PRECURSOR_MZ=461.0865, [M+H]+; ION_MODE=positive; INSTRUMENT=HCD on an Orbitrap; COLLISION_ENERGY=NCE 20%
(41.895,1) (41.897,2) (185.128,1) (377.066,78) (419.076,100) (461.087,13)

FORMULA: C25H16O9
PRECURSOR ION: C25H17O9+
FRAGMENTS: 419.076 C23H15O8+; 377.066 C21H13O7+
RDBE: 18
CLASS: Benzopyrans / 1-benzopyrans
SMILES: CC(=O)Oc1ccc2c(c1)Oc1cc(OC(C)=O)ccc1C21OC(=O)c2cc(C(=O)O)ccc21
NAME: 5-Carboxyfluorescein diacetate
